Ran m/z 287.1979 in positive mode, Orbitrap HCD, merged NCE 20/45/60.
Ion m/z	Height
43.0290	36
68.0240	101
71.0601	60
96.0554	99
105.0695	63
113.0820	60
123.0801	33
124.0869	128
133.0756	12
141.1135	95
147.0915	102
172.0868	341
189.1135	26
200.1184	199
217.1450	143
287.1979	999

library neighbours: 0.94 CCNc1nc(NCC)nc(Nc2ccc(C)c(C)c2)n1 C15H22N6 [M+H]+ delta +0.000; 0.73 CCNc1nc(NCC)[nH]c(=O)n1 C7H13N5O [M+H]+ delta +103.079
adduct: [M+H]+
candidate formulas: C15H22N6 (+0.1 ppm), C12H23FN6O (-3.9 ppm), C14H26F4O (-4.7 ppm); 5 CHNOPSFCl formulas within 5 ppm
formula: C15H22N6
fragments: 105.0695 C8H9+
smiles: CCNc1nc(NCC)nc(Nc2cc(C)cc(C)c2)n1
